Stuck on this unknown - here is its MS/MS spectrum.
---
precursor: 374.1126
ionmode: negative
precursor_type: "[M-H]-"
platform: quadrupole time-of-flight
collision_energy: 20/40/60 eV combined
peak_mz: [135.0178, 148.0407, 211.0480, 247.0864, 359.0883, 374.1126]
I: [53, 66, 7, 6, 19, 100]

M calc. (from [M-H]-): 374.1126 + 1.0073 = 375.1199 Da
Taking C19H16F3N3O2 from the 109 candidates at 10 ppm (+1.1 ppm error, RDBE 12).
Fragments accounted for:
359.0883 C18H12F3N3O2-, loss of a methyl radical (CH3)
211.0480 C10H6F3N2-, loss of C9H9NO2
148.0407 C8H6NO2-, loss of C11H9F3N2
135.0178 C4H2F3N2-, loss of C15H13NO2
Fragment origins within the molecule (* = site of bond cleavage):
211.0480 *c1cccc(-n2ccc(C(F)(F)F)n2)c1
135.0178 *n1ccc(C(F)(F)F)n1
Structure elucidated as COc1ccc(C)cc1NC(=O)c1cccc(-n2ccc(C(F)(F)F)n2)c1; its formula is C19H16F3N3O2.
